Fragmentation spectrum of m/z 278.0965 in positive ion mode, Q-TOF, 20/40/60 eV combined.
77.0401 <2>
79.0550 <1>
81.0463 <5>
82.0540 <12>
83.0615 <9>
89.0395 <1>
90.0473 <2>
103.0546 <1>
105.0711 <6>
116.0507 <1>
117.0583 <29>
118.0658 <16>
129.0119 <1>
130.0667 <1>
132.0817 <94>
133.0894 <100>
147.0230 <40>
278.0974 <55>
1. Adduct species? [M+H]+
2. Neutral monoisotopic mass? 277.0885
3. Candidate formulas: C21H11N (+0.3 ppm), C13H15N3O2S (+2.6 ppm), C18H12FNO (-3.9 ppm), C8H16ClN7S (+5.7 ppm); 31 CHNOPSFCl formulas within 10 ppm
4. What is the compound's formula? C13H15N3O2S
5. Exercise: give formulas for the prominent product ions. 133.0894 C9H11N+; 132.0817 C9H10N+; 118.0658 C8H8N+; 117.0583 C8H7N+; 82.0540 C4H6N2+
6. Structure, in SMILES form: Cc1cccc2c1CCN2S(=O)(=O)c1cnn(C)c1
